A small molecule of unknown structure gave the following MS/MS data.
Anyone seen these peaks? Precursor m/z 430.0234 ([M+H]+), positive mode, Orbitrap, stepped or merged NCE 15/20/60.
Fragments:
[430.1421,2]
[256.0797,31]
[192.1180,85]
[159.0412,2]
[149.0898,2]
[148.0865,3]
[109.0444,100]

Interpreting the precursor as [M+H]+ gives M = 430.0234 - 1.0073, i.e. 429.0161 Da.
Allowing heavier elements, C16H17BrFN3O3S fits at +0.7 ppm (RDBE 9).
Fragment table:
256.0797 C12H15FNO2S+, loss of C4H3BrN2O
109.0444 C7H6F+, loss of C9H12BrN3O3S; fluorobenzyl
Substructures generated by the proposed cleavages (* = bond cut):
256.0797 *C1CCCN(S(=O)(=O)Cc2ccc(F)cc2)C1
109.0444 *Cc1ccc(F)cc1
The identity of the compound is O=S(=O)(Cc1ccc(F)cc1)N1CCCC(Oc2ncc(Br)cn2)C1, formula C16H17BrFN3O3S.
